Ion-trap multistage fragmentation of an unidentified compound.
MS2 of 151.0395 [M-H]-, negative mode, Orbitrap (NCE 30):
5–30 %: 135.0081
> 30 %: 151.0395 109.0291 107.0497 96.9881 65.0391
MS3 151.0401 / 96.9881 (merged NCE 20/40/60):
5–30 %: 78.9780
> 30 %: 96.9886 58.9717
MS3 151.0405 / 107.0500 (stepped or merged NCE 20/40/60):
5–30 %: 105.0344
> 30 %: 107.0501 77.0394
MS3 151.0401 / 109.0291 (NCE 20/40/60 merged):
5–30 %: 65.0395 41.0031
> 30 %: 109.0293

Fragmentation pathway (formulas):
C8H7O3-, minus CO2 gives C7H7O-
C8H7O3-, minus C2H2O gives C6H5O2-
FORMULA: C8H8O3
NP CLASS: Shikimates and Phenylpropanoids; Phenylpropanoids (C6-C3); Cinnamic acids and derivatives
NAME: mandelic acid
SMILES: O=C(O)C(O)c1ccccc1
